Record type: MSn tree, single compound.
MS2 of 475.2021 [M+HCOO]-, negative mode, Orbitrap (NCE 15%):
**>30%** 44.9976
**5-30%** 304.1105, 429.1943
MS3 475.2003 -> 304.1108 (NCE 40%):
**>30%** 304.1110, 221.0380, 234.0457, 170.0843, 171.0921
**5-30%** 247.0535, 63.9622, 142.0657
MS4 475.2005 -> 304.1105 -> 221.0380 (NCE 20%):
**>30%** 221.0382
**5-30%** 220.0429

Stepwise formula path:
C23H31N4O5S- -(C8H13NO3)-> C15H18N3O2S-
1. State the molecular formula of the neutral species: C22H30N4O3S
2. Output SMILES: CC1=C(c2ccccc2)S(=O)(=O)N=C1N1CCCN(C(=O)NC2CCCCC2)CC1
3. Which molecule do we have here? N-CYCLOHEXYL-4-(4-METHYL-1,1-DIOXIDO-5-PHENYL-3-ISOTHIAZOLYL)-1,4-DIAZEPANE-1-CARBOXAMIDE
